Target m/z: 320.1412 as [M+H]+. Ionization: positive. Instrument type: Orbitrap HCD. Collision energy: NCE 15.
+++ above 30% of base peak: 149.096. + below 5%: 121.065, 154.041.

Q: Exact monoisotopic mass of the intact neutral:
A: 319.1339
Q: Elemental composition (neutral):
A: C18H22ClNO2
Q: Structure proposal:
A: CCC(NCC(O)c1ccc(Cl)cc1)c1ccc(OC)cc1
